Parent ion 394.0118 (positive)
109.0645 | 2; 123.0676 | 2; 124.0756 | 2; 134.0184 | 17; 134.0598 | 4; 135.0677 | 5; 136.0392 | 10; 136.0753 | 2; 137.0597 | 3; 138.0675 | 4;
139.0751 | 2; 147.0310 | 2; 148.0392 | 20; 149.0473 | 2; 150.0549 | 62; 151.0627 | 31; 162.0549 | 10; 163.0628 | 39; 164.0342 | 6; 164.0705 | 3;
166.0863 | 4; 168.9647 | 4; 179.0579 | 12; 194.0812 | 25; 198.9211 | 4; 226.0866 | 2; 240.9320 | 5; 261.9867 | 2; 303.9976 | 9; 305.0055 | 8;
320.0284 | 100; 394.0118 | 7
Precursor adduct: [M+H]+
Which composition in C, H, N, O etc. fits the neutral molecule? C17H16BrNO3S
Write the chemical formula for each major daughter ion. 320.0284 C15H15BrNO2+, 194.0812 C10H12NO3+, 179.0579 C9H9NO3+, 163.0628 C9H9NO2+, 151.0627 C8H9NO2+, 150.0549 C8H8NO2+, 148.0392 C8H6NO2+, 134.0184 C8H6S+
So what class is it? Benzenoids > Benzene and substituted derivatives > Methoxybenzenes
Give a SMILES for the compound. COc1ccc(N2C(=O)CSC2c2cccc(Br)c2)c(OC)c1
Instrument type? Orbitrap ID-X
Which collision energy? stepped or merged NCE 20/30/60
